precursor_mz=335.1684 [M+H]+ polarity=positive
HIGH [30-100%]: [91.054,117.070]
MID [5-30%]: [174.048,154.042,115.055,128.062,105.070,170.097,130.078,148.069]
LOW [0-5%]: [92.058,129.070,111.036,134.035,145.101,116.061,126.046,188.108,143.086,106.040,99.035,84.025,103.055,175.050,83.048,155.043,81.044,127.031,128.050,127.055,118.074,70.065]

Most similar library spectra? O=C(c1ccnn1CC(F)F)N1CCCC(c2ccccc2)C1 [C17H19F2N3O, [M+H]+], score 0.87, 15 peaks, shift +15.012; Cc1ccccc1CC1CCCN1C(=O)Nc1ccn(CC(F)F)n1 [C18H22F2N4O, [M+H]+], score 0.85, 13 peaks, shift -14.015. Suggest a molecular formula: C17H20F2N4O. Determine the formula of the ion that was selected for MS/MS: C17H21F2N4O+. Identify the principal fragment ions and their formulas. 174.048 C6H6F2N3O+; 117.070 C9H9+; 91.054 C7H7+. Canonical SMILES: O=C(Nc1ccn(CC(F)F)n1)N1CCCC1Cc1ccccc1. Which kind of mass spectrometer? Bruker timsTOF Pro 2. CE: 60 eV. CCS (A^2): 172.3.
